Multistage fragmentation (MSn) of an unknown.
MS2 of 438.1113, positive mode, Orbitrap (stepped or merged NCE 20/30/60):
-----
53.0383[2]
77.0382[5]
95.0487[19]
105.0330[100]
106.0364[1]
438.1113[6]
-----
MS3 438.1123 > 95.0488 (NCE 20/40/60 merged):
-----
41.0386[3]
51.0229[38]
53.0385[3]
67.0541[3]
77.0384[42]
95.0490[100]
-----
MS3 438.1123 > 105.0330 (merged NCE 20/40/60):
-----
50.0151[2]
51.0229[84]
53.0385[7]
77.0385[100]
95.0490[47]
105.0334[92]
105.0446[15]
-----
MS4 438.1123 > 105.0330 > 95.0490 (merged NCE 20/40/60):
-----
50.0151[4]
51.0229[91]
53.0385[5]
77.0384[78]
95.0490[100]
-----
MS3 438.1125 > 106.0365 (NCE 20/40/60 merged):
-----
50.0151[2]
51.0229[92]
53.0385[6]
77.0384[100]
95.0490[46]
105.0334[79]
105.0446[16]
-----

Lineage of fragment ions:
C22H20N3O5S+ -(C15H15N3O4S)-> C7H5O+
Anyone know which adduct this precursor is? [M+H]+
Formula: C22H19N3O5S
Give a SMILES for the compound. COc1cc(NC2=NS(=O)(=O)c3ccccc32)c(OC)cc1NC(=O)c1ccccc1
